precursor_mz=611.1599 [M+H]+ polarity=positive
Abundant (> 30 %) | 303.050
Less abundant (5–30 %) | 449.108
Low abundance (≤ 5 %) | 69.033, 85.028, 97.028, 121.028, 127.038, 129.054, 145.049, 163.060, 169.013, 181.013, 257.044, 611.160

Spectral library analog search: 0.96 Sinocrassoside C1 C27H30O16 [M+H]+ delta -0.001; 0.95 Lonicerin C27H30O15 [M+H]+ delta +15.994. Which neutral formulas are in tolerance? C27H29F3N4O5S2 (-0.9 ppm), C27H30O16 (-1.2 ppm), C24H30N6O9S2 (+1.7 ppm), C23H27ClN8O10 (-2.0 ppm), C20H30ClF3N4O12 (+4.2 ppm); 514 CHNOPSFCl formulas within 5 ppm. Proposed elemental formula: C27H30O16. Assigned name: Rhodiosin. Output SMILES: CC1OC(Oc2cc(O)c3c(=O)c(O)c(-c4ccc(O)cc4)oc3c2O)C(O)C(OC2OC(CO)C(O)C(O)C2O)C1O. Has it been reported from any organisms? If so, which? Rhodiola rosea, Rhodiola sachalinensis and others. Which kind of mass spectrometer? Orbitrap ID-X. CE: NCE 15/20/60 merged.
